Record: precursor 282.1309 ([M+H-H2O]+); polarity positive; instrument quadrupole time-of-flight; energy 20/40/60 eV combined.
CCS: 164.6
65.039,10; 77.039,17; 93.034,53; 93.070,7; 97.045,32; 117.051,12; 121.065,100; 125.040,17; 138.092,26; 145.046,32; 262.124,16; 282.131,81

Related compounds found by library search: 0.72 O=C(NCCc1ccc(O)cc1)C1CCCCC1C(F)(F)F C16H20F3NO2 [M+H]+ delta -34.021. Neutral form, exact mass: 299.1333. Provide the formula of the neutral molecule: C15H19F2NO3. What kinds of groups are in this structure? carboxylic acid; amide. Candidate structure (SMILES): O=C(O)C1C2CCC(C2)C1NC(=O)C1C2CCC(F)(F)C21.
